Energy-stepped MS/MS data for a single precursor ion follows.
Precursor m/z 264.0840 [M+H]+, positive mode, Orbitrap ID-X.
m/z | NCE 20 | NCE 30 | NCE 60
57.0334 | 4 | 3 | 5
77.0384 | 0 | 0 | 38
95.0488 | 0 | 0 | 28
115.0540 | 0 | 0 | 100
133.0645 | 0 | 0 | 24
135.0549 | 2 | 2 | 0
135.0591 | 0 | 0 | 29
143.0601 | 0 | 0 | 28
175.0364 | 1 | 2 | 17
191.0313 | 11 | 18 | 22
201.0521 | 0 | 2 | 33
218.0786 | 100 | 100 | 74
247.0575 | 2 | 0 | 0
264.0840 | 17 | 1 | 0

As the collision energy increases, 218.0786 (C10H11F3NO+) gives way to 115.0540 (C9H7+) as the dominant ion.
{"formula": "C11H12F3NO3", "smiles": "c1(OC(F)(F)F)ccc(CC(C)(N)C(=O)O)cc1"}
